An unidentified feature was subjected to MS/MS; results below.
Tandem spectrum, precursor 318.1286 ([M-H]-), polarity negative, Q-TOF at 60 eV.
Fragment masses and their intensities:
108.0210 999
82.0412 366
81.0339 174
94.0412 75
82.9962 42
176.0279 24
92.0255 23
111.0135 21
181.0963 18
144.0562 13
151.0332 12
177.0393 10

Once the [M-H]- adduct is accounted for, M = 318.1286 + 1.0073 = 319.1359 Da.
Mass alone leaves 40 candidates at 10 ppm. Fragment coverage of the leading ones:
C16H21N3O2S +1.3 ppm, 100%
C9H18FN9OS +6.2 ppm, 100%
C14H20F3N3S +9.0 ppm, 100%
C12H17N9S +9.8 ppm, 99%
Candidates C16H21N3O2S and C14H20F3N3S share identical fragment coverage; final call C16H21N3O2S (+1.3 ppm, RDBE 8).
Interpretation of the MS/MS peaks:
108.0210 C4H2N3O-, loss of C12H18OS
94.0412 C4H4N3-, loss of C12H16O2S
82.9962 C4H3S-, loss of C12H17N3O2
82.0412 C3H4N3-, loss of C13H16O2S
81.0339 C5H5O-, loss of C11H15N3OS
The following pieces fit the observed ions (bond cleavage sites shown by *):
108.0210 *C(=O)Nc1ccnn1*
94.0412 *Cn1nccc1N*
82.9962 *c1ccsc1
82.0412 *Nc1ccnn1*
These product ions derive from s1ccc(Cn2nccc2NC(=O)C2CCOC(CC)C2)c1, molecular formula C16H21N3O2S.
